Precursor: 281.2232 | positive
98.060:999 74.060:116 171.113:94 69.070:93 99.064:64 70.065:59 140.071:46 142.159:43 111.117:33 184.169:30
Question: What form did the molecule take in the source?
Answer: [M+H]+
Question: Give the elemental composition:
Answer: C16H28N2O2
Question: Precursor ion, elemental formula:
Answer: C16H29N2O2+
Question: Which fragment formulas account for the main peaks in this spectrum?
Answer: 171.113 C8H15N2O2+, 98.060 C5H8NO+, 74.060 C3H8NO+
Question: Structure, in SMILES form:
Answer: CN(C(=O)CC1CCCC(=O)N1)C1CCC(C)(C)CC1
Question: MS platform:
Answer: Bruker timsTOF Pro 2
Question: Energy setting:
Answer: 40 eV
Question: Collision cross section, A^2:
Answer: 177.2
